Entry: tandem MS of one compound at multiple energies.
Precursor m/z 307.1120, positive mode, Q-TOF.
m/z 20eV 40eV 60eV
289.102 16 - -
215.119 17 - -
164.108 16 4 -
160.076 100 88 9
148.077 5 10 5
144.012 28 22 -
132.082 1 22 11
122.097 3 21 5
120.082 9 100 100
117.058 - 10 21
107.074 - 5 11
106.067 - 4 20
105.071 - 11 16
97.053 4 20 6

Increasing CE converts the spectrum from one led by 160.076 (C10H10NO+) to one led by 120.082 (C8H10N+).
Q: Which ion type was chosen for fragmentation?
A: [M+H]+
Q: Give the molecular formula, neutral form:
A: C15H18N2O3S
Q: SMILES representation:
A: Cc1cc(CS(=O)CC(=O)Nc2c(C)cccc2C)no1
